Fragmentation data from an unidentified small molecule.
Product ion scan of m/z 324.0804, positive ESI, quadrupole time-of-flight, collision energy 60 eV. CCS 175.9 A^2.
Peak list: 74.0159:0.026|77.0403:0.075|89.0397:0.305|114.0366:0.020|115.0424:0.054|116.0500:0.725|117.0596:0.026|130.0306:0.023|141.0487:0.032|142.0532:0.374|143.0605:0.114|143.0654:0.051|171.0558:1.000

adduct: [M+H-NH3]+
formula: C17H16N4O2S
name: N-(3-carbamoyl-4,5-dimethylthiophen-2-yl)-1-phenyl-1H-pyrazole-3-carboxamide
smiles: n1c(C(=O)Nc2sc(C)c(C)c2C(N)=O)ccn1-c1ccccc1
